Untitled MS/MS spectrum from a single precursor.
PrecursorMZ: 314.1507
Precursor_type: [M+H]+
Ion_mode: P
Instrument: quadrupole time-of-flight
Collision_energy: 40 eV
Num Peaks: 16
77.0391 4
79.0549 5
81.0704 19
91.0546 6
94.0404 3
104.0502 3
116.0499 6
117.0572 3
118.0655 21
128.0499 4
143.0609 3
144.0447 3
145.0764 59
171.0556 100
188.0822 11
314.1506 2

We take [M+H]+, so the intact neutral weighs 314.1507 - 1.0073 = 313.1434 Da.
Within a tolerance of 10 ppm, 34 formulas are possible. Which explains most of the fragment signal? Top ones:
C8H21FN7O3P +2.1 ppm, 82%
C17H19N3O3 +2.5 ppm, 100%
C8H24N7O2PS -5.0 ppm, 81%
Fragments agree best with C17H19N3O3, which has 10 rings plus double bonds and a +2.5 ppm error.
Interpreting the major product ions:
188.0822 C10H10N3O+, loss of C7H10O2
171.0556 C10H7N2O+, loss of C7H13NO2
145.0764 C9H9N2+, loss of C8H11NO3
118.0655 C8H8N+, loss of C9H12N2O3
116.0499 C8H6N+, loss of C9H14N2O3
91.0546 C7H7+, loss of C10H13N3O3
81.0704 C6H9+, loss of C11H11N3O3
Compound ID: 4-(1-phenyl-1H-pyrazole-5-amido)cyclohexane-1-carboxylic acid; molecular formula C17H19N3O3; SMILES O=C(NC1CCC(C(=O)O)CC1)c1ccnn1-c1ccccc1
